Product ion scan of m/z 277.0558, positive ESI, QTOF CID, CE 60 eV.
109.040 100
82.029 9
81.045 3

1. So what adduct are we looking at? [M+H]+
2. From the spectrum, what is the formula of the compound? C12H9FN4OS
3. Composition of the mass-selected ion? C12H10FN4OS+
4. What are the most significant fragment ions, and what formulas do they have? 109.040 C5H5N2O+, 81.045 C4H5N2+
5. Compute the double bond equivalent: 10
6. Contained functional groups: amide; benzene ring; pyrazole; thiazole; aryl fluoride
7. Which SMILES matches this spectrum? Fc1ccc2nc(NC(=O)c3cnn(C)c3)sc2c1
